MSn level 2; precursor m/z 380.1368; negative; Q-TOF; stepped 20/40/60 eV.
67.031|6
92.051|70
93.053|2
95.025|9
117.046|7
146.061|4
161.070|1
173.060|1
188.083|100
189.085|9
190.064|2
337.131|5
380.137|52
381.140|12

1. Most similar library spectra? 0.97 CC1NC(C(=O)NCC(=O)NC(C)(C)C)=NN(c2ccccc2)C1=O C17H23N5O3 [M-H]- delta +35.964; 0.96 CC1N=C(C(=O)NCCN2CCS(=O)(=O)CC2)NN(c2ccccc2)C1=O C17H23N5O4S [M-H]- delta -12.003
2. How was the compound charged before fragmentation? [M-H]-
3. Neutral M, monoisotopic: 381.1437
4. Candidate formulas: C19H19N5O4 (+1.0 ppm), C15H28Cl2F3NO2 (-2.2 ppm), C16H23ClF3N3O2 (+2.6 ppm), C15H29ClN3O2PS (+9.0 ppm); 97 CHNOPSFCl formulas within 10 ppm
5. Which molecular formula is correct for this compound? C19H19N5O4
6. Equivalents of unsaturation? 13
7. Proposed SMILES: CC1NC(C(=O)Nc2cccc(OCC(N)=O)c2)=NN(c2ccccc2)C1=O
